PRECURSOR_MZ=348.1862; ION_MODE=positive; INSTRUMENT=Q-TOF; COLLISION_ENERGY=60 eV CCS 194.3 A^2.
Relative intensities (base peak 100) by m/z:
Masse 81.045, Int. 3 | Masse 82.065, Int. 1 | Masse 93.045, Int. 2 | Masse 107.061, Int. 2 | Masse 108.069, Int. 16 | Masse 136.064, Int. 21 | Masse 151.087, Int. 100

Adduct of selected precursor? [M+H]+
Formula: C17H25N5OS
Can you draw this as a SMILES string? C(c1nnc(NC(=O)c2cc(C(C)C)n(C)n2)s1)C1CCCCC1
